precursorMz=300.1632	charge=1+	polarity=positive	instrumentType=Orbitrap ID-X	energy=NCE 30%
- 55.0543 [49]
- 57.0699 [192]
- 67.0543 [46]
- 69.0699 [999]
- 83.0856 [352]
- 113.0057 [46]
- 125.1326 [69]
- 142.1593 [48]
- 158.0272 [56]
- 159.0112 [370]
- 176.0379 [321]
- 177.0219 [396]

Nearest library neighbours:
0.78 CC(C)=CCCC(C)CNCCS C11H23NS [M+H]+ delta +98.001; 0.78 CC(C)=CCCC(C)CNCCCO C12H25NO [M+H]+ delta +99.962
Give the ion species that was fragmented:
[M+H]+
Possible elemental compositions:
C15H25NO3S (+1.4 ppm), C15H23ClFN3 (-1.8 ppm), C12H26FNO4S (-2.5 ppm), C9H26N5O2PS (+4.8 ppm), C12H23F2NO5 (+5.0 ppm); 11 CHNOPSFCl formulas within 5 ppm
Composition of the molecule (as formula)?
C15H25NO3S
Which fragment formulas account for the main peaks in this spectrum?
176.0379 C6H10NO3S+; 159.0112 C6H7O3S+; 83.0856 C6H11+; 69.0699 C5H9+; 57.0699 C4H9+
Functional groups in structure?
amide, sulfone
Annotation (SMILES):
CCC(NC(=O)CC1C=CS(=O)(=O)C1)C1CCCCC1
